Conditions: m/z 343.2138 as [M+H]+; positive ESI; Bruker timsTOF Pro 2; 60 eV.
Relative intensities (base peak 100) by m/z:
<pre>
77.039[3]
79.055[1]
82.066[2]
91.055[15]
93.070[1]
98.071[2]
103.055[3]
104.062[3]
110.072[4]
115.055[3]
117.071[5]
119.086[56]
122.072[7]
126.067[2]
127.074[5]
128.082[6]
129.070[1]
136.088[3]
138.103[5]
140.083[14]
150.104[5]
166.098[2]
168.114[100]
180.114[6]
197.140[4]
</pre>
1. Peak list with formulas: 180.114 C9H14N3O+, 168.114 C8H14N3O+, 140.083 C6H10N3O+, 138.103 C7H12N3+, 128.082 C5H10N3O+, 122.072 C6H8N3+, 119.086 C9H11+, 91.055 C7H7+
2. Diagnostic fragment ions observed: 91.055 = benzyl/tropylium
3. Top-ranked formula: C19H26N4O2
4. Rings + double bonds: 9
5. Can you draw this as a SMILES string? Cc1ccc(C)c(CC(=O)N2CCCC(c3nnc(CO)n3C)C2)c1
